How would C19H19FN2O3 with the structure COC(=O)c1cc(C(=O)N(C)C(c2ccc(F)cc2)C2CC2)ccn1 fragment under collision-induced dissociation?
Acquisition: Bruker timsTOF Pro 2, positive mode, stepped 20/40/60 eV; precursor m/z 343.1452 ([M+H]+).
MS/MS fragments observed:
s (>30%):
109.0451 [C7H6F+],149.0765 [C10H10F+],343.1461 [C19H20FN2O3+]
m (5-30%):
135.0559,195.0762 [C9H11N2O3+],214.0667,283.1246 [C17H16FN2O+],311.1195 [C18H16FN2O2+]
CCS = 180.5
